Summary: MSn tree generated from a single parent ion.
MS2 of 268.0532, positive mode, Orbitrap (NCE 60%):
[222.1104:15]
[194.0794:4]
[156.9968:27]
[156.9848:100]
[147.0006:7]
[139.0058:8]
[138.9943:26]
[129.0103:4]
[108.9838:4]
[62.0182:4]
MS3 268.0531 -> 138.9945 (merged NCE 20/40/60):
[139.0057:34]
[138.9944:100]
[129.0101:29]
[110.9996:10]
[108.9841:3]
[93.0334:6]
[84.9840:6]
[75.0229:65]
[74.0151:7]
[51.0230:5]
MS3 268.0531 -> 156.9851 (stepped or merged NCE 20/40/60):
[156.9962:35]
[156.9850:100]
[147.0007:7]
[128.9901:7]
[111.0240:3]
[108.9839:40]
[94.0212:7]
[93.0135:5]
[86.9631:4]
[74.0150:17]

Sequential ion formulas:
C13H12ClFNO2+ -(C6H8FNO)-> C7H4ClO+
C13H12ClFNO2+ -(C6H9NO)-> C7H3ClFO+
1. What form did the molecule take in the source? [M+H-H2O]+
2. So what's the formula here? C13H13ClFNO3
3. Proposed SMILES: O=C(O)C1CCCN(C(=O)c2c(F)cccc2Cl)C1
4. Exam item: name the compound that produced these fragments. 1-(2-chloro-6-fluorobenzoyl)piperidine-3-carboxylic acid
